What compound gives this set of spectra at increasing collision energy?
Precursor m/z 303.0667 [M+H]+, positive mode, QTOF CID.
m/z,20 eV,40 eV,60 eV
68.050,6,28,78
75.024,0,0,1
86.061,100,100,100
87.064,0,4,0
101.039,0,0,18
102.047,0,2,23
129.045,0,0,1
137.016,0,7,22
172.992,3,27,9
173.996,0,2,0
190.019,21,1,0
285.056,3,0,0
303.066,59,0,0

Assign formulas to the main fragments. 190.019 C8H10Cl2N+, 172.992 C8H7Cl2+, 137.016 C8H6Cl+, 102.047 C8H6+, 101.039 C8H5+, 86.061 C4H8NO+, 68.050 C4H6N+. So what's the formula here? C13H16Cl2N2O2. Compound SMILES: O=C(NCCc1cccc(Cl)c1Cl)C1CC(O)CN1.
